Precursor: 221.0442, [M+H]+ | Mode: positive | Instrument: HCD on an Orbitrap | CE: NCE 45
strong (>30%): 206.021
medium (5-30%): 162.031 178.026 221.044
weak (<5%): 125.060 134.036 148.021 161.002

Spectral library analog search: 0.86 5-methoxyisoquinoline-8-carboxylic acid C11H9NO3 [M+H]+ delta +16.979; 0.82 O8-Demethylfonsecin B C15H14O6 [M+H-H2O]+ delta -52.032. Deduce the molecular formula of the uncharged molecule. C11H8O5. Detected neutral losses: CH3 (a methyl radical) to 206.021. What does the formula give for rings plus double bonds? 8. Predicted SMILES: COc1cccc2oc(C(=O)O)cc(=O)c12. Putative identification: 5-METHOXY-4-OXO-4H-CHROMENE-2-CARBOXYLIC ACID.
